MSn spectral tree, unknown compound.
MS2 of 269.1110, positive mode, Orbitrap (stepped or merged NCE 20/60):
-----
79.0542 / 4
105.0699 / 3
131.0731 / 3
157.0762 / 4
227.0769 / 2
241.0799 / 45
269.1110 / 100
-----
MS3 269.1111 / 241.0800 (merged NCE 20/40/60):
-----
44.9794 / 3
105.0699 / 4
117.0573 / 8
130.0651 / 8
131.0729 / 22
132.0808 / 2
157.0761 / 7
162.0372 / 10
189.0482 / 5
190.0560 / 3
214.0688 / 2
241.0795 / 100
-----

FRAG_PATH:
C16H17N2S+, minus C2H4 gives C14H13N2S+
{"adduct": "[M+H-H2O]+", "formula": "C16H18N2OS", "name": "pifithrin", "smiles": "Cc1ccc(C(=O)Cn2c3c(sc2=N)CCCC3)cc1"}
